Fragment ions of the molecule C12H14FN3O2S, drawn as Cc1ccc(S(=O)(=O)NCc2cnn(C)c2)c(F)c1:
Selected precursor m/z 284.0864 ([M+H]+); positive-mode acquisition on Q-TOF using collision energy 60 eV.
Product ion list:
>30%: m/z 83.0300, 95.0611, 109.0454, 110.0718
5-30%: m/z 66.0349, 68.0504, 69.0456, 77.0393, 83.0613, 89.0392, 93.0455, 96.0574, 97.0456, 125.0405
<5%: m/z 82.0528, 95.0297
